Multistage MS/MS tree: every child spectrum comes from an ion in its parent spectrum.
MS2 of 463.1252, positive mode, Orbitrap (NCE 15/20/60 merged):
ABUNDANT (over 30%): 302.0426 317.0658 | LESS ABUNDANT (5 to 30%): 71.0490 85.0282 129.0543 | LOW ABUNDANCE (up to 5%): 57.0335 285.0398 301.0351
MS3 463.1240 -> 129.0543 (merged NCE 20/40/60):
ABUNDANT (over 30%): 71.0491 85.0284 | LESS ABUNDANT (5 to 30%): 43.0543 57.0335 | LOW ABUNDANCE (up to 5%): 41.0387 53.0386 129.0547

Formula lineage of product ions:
C22H23O11+ -(C16H14O8)-> C6H9O3+
{"adduct": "[M+H]+", "formula": "C22H22O11", "class": "Flavonoids / Flavonoid glycosides", "smiles": "COc1cc(O)c2c(=O)c(OC3OC(C)C(O)C(O)C3O)c(-c3ccc(O)cc3)oc2c1O"}
